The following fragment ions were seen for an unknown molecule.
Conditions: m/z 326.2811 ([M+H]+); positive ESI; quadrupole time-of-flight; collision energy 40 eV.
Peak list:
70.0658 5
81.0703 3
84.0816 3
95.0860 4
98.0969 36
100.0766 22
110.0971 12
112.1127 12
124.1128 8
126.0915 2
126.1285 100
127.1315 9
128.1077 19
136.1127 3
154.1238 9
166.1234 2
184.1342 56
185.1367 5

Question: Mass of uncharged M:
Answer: 325.2729
Question: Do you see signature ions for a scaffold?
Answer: 100.0766 = methylene-morpholinium, 84.0816 = tetrahydropyridinium (piperidine type)
Question: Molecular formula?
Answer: C18H35N3O2
Question: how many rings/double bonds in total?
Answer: 3
Question: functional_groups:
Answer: alcohol; secondary amine; tertiary amine; piperidine; morpholine
Question: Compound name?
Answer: [5-methyl-6-({[1-(1-methylpiperidin-4-yl)ethyl]amino}methyl)-8-oxa-5-azaspiro[3.5]nonan-6-yl]methanol
Question: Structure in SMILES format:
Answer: CC(NCC1(CO)COCC2(CCC2)N1C)C1CCN(C)CC1
